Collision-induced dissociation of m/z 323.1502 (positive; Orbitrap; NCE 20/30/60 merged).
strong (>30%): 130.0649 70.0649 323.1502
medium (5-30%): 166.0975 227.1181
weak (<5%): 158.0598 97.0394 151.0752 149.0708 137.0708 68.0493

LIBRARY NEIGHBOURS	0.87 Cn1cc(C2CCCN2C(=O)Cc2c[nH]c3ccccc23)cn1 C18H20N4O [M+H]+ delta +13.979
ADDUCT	[M+H]+
FORMULA	C18H18N4O2
DIAGNOSTIC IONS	130.0649 = indolylmethyl (quinolinium), 70.0649 = pyrrolinium (proline/pyrrolidine immonium)
RDBE	12
SMILES	O=C(Cc1c[nH]c2ccccc12)N1CCC(Oc2cnccn2)C1
